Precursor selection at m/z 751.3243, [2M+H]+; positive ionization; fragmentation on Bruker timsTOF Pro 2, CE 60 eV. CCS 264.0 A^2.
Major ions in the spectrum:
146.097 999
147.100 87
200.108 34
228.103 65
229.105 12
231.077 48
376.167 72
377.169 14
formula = C22H21N3O3
smiles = O=C1CN(C(=O)C2CC(=O)N(c3ccc4c(c3)CCC4)C2)c2ccccc2N1
